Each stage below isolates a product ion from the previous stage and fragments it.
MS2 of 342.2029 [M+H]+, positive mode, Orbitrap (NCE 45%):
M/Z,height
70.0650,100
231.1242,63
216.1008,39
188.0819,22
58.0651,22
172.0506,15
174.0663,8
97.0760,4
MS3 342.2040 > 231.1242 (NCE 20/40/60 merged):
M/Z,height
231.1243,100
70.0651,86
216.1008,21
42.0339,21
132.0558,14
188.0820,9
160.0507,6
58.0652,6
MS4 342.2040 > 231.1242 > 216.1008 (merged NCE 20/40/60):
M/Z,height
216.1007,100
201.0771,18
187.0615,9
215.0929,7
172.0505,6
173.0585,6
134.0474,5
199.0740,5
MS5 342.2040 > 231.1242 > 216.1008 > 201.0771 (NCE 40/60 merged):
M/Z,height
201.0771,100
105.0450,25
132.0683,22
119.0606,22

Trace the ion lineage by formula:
C17H24N7O+ -(C5H9N3)-> C12H15N4O+ -(CH3)-> C11H12N4O+ -(CH3)-> C10H9N4O+
Q: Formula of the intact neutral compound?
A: C17H23N7O
Q: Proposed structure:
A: CC(C)c1n[nH]c(CN2CCN(c3cccc4[nH]c(=O)[nH]c34)CC2)n1
